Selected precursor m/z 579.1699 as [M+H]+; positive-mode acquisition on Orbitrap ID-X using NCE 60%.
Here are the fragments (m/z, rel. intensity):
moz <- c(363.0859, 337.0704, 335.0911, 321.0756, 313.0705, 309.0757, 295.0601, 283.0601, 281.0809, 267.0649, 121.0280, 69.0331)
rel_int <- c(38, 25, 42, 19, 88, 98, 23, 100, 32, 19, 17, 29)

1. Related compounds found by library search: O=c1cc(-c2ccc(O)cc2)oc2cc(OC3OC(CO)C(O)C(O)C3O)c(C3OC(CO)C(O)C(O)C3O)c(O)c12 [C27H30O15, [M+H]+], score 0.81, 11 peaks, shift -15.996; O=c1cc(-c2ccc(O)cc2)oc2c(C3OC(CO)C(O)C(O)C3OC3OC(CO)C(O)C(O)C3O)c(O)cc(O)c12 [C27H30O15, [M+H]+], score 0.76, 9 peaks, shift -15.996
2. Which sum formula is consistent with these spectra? C27H30O14
3. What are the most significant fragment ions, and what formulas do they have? 363.0859 C21H15O6+; 335.0911 C20H15O5+; 313.0705 C17H13O6+; 309.0757 C18H13O5+; 283.0601 C16H11O5+
4. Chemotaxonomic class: Flavonoids / Flavonoid glycosides
5. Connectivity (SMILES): CC1OC(Oc2cc(O)c3c(=O)cc(-c4ccc(O)cc4)oc3c2C2OC(CO)C(O)C(O)C2O)C(O)C(O)C1O
